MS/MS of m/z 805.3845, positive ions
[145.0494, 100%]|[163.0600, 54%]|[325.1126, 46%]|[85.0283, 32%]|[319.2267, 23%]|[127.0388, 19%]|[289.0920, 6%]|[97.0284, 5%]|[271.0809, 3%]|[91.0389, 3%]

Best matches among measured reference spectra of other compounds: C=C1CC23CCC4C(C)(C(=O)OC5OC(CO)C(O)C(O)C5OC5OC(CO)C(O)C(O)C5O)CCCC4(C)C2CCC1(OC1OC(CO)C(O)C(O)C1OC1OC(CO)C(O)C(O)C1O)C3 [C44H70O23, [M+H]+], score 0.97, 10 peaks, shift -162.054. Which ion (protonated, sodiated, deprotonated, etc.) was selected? [M+H]+. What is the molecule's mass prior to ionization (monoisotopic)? 804.3780. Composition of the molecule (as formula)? C38H60O18. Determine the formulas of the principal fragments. 325.1126 C12H21O10+, 319.2267 C20H31O3+, 163.0600 C6H11O5+, 145.0494 C6H9O4+, 85.0283 C4H5O2+. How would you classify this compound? Lipids and lipid-like molecules / Prenol lipids. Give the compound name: Rebaudioside B. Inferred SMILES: C=C1CC23CCC4C(C)(C(=O)O)CCCC4(C)C2CCC1(OC1OC(CO)C(O)C(OC2OC(CO)C(O)C(O)C2O)C1OC1OC(CO)C(O)C(O)C1O)C3. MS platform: Orbitrap ID-X. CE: 20% (normalized).
